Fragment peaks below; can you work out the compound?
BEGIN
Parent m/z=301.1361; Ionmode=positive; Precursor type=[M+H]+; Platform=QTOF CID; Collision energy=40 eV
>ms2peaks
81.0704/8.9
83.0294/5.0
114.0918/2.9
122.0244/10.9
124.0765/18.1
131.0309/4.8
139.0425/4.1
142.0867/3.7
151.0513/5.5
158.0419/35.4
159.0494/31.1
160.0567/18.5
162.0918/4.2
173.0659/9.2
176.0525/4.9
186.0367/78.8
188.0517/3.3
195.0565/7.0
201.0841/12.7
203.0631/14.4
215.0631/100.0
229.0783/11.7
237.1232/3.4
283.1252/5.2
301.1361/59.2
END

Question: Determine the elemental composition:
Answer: C14H18F2N2O3
Question: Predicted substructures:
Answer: amide, alcohol, pyridine, pyrrolidine
Question: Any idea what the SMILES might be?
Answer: CC1(C)C(O)CCN1C(=O)c1ccnc(OCC(F)F)c1
